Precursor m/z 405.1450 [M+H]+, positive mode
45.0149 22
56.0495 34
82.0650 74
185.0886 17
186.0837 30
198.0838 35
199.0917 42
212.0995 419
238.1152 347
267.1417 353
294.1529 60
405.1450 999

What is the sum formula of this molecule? C16H17F5N6O. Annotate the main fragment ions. 267.1417 C13H17F2N4+; 238.1152 C12H14F2N3+; 212.0995 C10H12F2N3+. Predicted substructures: tertiary amine; piperazine; pyrimidine; trifluoromethyl. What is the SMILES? FC(F)c1cc(N2CCN(Cc3nnc(C(F)(F)F)o3)CC2)nc(C2CC2)n1. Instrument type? Orbitrap ID-X. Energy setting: merged NCE 20/45/60.
